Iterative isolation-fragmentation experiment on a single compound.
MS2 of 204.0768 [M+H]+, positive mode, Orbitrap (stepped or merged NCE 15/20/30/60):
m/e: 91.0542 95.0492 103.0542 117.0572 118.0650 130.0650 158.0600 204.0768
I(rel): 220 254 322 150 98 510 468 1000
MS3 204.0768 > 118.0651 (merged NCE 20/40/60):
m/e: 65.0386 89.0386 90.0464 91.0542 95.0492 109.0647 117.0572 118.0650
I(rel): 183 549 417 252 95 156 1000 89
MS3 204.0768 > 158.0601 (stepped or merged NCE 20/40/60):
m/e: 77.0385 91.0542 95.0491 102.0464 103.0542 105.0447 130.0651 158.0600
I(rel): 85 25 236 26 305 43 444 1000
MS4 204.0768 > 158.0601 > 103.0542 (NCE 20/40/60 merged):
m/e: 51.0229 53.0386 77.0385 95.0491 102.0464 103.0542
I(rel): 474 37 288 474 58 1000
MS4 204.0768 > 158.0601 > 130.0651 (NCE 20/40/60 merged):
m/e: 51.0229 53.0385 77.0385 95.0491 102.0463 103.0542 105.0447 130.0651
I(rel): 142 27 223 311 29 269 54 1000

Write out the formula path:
C10H10N3O2+ -(H2N2O)-> C10H8NO+ -(C2HNO)-> C8H7+
C10H10N3O2+ -(H2N2O)-> C10H8NO+ -(CO)-> C9H8N+
1. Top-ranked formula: C10H9N3O2
2. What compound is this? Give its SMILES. n1nn(-c2cccc(C)c2)cc1C(=O)O
